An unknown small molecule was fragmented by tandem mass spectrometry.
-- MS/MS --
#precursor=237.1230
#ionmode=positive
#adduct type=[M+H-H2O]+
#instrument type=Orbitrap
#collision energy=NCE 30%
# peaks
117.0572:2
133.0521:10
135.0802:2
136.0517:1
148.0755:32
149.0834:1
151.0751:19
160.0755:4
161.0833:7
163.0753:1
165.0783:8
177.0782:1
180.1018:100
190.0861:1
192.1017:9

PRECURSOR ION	C12H17N2O3+
NEUTRAL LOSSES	CH3NO (formamide (or NH3 + CO)) to 192.1017
FORMULA	C12H18N2O4
RDBE	5
SMILES	OC(CNC(=O)CN)c1cc(OC)ccc1OC
NAME	midodrine
